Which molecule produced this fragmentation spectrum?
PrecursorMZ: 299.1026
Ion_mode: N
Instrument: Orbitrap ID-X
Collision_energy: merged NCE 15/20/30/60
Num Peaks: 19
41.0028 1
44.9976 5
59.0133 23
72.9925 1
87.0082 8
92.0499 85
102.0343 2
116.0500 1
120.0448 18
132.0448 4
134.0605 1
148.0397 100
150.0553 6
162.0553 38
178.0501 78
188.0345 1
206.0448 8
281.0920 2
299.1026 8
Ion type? [M-H]-
What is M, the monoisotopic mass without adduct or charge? 300.1110
Which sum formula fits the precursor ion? C16H15N2O4-
Write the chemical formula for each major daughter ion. 178.0501 C9H8NO3-; 162.0553 C9H8NO2-; 148.0397 C8H6NO2-; 92.0499 C6H6N-; 59.0133 C2H3O2-
Propose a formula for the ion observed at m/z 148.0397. C8H6NO2-
Determine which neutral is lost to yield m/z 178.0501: C7H7NO
So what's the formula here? C16H16N2O4
Hydrogen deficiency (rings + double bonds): 10
Superclass/class: Benzenoids > Benzene and substituted derivatives
Detected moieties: amide; alcohol; benzene ring
Annotation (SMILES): O=C(Nc1ccccc1)C(O)C(O)C(=O)Nc1ccccc1
